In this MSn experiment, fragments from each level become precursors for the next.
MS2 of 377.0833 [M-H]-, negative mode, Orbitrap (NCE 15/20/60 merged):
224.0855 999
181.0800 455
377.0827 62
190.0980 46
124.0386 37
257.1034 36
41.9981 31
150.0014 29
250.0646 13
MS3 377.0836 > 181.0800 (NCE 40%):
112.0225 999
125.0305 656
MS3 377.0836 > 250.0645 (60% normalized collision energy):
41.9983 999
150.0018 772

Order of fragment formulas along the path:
C17H18ClN4O2S- -(C8H5ClN2O2)-> C9H13N2S-
{"formula": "C17H19ClN4O2S", "smiles": "N1(CC)CCc2c(sc(NC(=O)Nc3ccc(Cl)cc3)c2C(N)=O)C1", "name": "PROTO-1"}
